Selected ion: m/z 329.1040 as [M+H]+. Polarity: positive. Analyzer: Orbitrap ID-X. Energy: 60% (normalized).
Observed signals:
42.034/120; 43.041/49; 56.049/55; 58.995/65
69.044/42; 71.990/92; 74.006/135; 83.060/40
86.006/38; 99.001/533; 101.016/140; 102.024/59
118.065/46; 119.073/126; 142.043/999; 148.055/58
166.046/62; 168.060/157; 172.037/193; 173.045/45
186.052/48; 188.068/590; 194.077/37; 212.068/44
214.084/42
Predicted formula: C14H15F3N4S. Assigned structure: Cc1nnc(N2CCN(c3cccc(C(F)(F)F)c3)CC2)s1.
